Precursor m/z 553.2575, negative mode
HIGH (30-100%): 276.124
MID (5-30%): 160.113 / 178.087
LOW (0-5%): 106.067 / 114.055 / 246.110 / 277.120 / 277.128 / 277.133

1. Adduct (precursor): [2M-H]-
2. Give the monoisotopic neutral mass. 277.1314
3. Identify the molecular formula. C15H19NO4
4. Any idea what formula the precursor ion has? C30H37N2O8-
5. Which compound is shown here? 1-[2-(3-methylphenoxy)propanoyl]pyrrolidine-3-carboxylic acid
6. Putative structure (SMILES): Cc1cccc(OC(C)C(=O)N2CCC(C(=O)O)C2)c1
7. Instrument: Bruker timsTOF Pro 2
8. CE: 40 eV
9. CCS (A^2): 234.7
